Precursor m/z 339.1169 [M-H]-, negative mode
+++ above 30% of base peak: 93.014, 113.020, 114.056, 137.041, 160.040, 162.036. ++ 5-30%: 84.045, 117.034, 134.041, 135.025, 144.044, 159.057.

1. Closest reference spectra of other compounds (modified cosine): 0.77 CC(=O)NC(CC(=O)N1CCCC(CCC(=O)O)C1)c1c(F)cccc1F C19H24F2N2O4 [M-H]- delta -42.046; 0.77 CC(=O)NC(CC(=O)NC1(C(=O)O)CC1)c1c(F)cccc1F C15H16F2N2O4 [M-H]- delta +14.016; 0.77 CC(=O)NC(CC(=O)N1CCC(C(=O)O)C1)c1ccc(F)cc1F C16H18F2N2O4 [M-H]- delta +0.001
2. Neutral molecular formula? C16H18F2N2O4
3. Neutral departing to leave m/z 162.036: C7H12FNO3
4. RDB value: 8
5. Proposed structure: C(C)(=O)NC(CC(=O)N1CCC(C(=O)O)C1)c1c(F)cccc1F
6. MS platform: Bruker timsTOF Pro 2
7. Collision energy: 60 eV
8. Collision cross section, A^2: 175.8
